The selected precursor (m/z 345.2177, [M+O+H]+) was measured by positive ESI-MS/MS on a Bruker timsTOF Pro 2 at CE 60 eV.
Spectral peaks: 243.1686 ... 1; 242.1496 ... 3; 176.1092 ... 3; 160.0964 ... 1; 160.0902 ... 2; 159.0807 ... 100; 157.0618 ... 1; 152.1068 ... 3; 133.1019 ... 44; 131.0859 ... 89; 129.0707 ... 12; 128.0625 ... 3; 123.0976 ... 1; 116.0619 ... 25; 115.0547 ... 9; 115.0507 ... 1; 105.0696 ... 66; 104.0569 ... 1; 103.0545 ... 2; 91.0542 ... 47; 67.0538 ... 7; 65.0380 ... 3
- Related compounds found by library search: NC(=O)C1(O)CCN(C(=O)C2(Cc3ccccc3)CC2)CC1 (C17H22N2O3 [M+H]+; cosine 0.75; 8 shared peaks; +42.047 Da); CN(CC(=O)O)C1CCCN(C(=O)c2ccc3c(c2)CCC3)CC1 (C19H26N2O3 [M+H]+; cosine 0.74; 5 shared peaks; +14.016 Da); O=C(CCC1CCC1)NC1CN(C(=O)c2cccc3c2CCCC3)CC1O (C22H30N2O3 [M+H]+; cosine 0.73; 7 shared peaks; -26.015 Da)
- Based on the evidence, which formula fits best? C20H28N2O2
- Identify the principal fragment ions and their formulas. 159.0807 C11H11O+, 133.1019 C10H13+, 131.0859 C10H11+, 129.0707 C10H9+, 116.0619 C9H8+, 115.0547 C9H7+, 105.0696 C8H9+, 91.0542 C7H7+
- Give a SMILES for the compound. Cc1ccc(C(=O)NC2CCCC2N2CCC(O)C2)c2c1CCC2
- What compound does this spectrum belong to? N-[(1R,2S)-2-(3-hydroxypyrrolidin-1-yl)cyclopentyl]-7-methyl-2,3-dihydro-1H-indene-4-carboxamide
